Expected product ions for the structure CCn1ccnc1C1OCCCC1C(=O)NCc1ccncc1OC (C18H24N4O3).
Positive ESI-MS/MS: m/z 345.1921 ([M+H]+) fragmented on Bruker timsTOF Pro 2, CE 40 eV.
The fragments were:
111.045 : 6 <C6H7O2+> | 123.057 : 8 <C6H7N2O+> | 135.093 : 12 <C8H11N2+> | 161.108 : 6 <C10H13N2+> | 163.124 : 16 <C10H15N2+> | 179.082 : 10 <C9H11N2O2+> | 181.134 : 100 <C10H17N2O+> | 207.114 : 70 <C11H15N2O2+>
CCS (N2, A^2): 178.7
